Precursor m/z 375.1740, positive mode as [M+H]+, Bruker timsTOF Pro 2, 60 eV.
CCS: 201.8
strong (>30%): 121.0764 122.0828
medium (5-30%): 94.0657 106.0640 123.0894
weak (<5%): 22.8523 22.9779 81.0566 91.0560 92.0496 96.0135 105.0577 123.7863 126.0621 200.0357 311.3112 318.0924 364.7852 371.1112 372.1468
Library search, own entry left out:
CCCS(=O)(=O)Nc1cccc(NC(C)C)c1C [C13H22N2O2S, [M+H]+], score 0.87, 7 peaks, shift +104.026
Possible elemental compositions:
C20H26N2O3S (+0.8 ppm), C14H32Cl2N4OS (-1.8 ppm), C14H28F2N2O5S (-5.3 ppm), C12H31ClN6OS2 (-5.9 ppm), C23H22N2O3 (+9.8 ppm); 89 CHNOPSFCl formulas within 10 ppm
Formula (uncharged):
C20H26N2O3S
What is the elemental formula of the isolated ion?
C20H27N2O3S+
Predicted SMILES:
CCCC(=O)Nc1cccc(NS(=O)(=O)c2ccc(CCC)cc2)c1C
Proper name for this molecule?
N-[2-methyl-3-(4-propylbenzenesulfonamido)phenyl]butanamide
